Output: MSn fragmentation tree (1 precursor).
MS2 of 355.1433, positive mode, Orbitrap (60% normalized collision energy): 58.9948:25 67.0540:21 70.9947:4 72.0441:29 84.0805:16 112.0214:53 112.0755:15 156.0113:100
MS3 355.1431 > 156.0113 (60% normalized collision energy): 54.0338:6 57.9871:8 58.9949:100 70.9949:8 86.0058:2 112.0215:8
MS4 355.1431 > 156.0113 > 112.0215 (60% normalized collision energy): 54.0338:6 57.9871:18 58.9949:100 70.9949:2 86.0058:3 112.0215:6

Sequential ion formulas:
C15H23N4O4S+ -(C9H17N3O2)-> C6H6NO2S+ -(CO2)-> C5H6NS+
Question: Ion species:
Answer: [M+H]+
Question: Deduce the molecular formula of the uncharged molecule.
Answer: C15H22N4O4S
Question: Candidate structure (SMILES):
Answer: CC(NC(=O)C1CCN(C(=O)N(C)C)CC1)c1ncc(C(=O)O)s1
